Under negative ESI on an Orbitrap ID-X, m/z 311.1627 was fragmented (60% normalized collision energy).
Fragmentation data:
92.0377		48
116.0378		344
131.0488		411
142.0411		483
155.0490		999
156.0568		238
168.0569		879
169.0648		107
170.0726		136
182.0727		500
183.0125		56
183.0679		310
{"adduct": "[M-H]-", "neutral_mass": "312.1699", "precursor_ion": "C16H19N6O-", "fragments": "183.0679 C10H7N4-, 131.0488 C7H5N3-, 116.0378 C7H4N2-", "formula": "C16H20N6O", "rdbe": "10", "groups": "tertiary amine, benzene ring, morpholine, imidazole", "smiles": "CC1CN(Cc2cn(-c3ccc4nc[nH]c4c3)nn2)CC(C)O1"}
